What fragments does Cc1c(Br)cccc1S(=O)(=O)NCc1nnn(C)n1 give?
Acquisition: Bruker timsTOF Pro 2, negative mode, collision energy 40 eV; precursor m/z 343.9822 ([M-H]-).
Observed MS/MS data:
78.9189:149[Br-] 103.9688:155 208.9709:104 232.9287:43[C7H6BrO2S-] 272.9335:999
Collision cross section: 161.6
